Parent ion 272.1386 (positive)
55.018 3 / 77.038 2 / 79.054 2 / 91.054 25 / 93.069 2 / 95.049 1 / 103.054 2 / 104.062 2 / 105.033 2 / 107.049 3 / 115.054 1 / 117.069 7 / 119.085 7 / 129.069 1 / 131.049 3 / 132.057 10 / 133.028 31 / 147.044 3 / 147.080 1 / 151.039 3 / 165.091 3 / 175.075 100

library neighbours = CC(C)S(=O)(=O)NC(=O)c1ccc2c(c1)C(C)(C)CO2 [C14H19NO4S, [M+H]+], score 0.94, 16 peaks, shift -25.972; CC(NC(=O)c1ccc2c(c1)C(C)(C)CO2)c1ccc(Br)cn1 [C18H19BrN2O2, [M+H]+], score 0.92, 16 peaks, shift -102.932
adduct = [M+H]+
neutral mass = 271.1321
formula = C15H17N3O2
diagnostic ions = 77.038 = phenyl
smiles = CC1(C)COc2ccc(C(=O)NCc3ccn[nH]3)cc21
instrument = Orbitrap ID-X
collision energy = 60% (normalized)
